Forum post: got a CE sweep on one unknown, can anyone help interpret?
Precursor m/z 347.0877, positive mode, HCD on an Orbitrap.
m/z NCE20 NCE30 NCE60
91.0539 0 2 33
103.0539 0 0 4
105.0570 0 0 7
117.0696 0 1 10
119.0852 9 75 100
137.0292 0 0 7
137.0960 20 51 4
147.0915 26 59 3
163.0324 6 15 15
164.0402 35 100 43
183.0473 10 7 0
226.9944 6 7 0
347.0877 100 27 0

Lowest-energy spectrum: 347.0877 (C17H19N2O2S2+) on top. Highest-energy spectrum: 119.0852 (C9H11+) on top.
Question: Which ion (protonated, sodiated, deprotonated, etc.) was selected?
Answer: [M+H]+
Question: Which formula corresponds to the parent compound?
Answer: C17H18N2O2S2
Question: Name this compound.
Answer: 2,4,6-trimethyl-N-(4-methyl-1,3-benzothiazol-2-yl)benzenesulfonamide
Question: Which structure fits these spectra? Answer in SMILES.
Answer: Cc1cc(C)c(S(=O)(=O)Nc2nc3c(C)cccc3s2)c(C)c1
